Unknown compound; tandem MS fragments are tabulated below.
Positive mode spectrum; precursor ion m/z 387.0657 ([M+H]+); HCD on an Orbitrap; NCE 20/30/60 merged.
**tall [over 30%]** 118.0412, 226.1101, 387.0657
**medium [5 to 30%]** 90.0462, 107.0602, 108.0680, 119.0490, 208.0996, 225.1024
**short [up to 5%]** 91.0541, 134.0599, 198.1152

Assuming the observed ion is [M+H]+, M is 387.0657 - 1.0073 = 386.0584 Da.
106 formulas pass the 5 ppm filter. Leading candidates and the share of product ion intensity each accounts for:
C15H15FN2O7S +0.1 ppm, 100%
C10H14Cl2F2N8O2 -0.2 ppm, 100%
C12H20Cl2N4O4S +0.5 ppm, 100%
C19H16ClN2O3P -0.7 ppm, 100%
C20H16Cl2N2O2 -1.2 ppm, 100%
Fragment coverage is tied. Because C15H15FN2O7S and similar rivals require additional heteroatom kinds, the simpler C20H16Cl2N2O2 is chosen (-1.2 ppm; RDBE 13).
Sub-formulas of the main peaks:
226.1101 C14H14N2O+, loss of C6H3Cl2O
225.1024 C14H13N2O+, loss of C6H4Cl2O
108.0680 C6H8N2+, loss of C14H9Cl2O2
107.0602 C6H7N2+, loss of C14H10Cl2O2
90.0462 C7H6+, loss of C13H11Cl2N2O2
The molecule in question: 4-[(2,5-dichlorophenoxy)methyl]-N-(pyridin-2-ylmethyl)benzamide (C20H16Cl2N2O2), SMILES O=C(NCc1ccccn1)c1ccc(COc2cc(Cl)ccc2Cl)cc1.
